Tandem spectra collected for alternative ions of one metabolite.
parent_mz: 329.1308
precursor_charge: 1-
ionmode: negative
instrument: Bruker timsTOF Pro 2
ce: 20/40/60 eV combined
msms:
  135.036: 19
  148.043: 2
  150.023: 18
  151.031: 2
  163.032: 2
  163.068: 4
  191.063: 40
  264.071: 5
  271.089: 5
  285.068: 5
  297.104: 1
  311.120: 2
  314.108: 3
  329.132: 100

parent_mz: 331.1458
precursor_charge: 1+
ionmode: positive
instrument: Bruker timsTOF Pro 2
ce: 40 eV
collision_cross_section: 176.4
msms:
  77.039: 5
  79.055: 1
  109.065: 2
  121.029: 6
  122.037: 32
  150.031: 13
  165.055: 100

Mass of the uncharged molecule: 330.1381 from 329.1308 as [M-H]-; 330.1385 from 331.1458 as [M+H]+.
- Formula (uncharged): C18H19FN2O3
- Interpreted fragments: from the [M-H]- precursor, 285.068 C15H10FN2O3-, 271.089 C15H12FN2O2-, 191.063 C10H8FN2O-, 150.023 C7H3FN2O-, 135.036 C7H4FN2-
- Inferred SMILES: N(C(=O)c1cccc(OC)c1OC)c1ccc(F)cc1NC1CC1
